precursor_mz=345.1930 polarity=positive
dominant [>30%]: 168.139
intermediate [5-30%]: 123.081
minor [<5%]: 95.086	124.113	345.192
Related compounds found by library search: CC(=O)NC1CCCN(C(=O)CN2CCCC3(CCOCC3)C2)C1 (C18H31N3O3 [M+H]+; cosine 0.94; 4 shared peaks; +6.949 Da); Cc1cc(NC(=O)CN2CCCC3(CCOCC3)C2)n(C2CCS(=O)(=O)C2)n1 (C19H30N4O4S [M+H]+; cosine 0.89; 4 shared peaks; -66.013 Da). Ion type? [M+H]+. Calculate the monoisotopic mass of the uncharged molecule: 344.1848. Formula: C18H24N4O3. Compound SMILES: O=C(CN1CCCC2(CCOCC2)C1)Nc1ccc2[nH]c(=O)[nH]c2c1. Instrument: Bruker timsTOF Pro 2. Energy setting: 40 eV. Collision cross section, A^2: 192.7.
